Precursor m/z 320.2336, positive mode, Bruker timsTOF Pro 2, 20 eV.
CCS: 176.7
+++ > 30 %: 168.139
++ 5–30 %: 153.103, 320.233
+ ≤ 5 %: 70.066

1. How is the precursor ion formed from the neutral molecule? [M+H]+
2. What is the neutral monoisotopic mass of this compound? 319.2260
3. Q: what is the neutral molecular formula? C18H29N3O2
4. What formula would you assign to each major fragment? 168.139 C10H18NO+, 153.103 C8H13N2O+
5. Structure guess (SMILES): N(C)(C)Cc1cc(OC2CCN(C3CCCCC3O)C2)ccn1
